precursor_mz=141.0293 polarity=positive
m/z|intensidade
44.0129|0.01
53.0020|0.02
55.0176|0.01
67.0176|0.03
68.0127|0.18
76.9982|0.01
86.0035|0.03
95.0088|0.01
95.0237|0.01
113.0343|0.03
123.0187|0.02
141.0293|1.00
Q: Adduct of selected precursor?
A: [M+H]+
Q: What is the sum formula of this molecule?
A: C5H4N2O3
Q: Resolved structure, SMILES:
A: O=C(O)c1n[nH]ccc1=O
Q: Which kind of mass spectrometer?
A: Orbitrap ID-X
Q: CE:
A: merged NCE 20/45/60
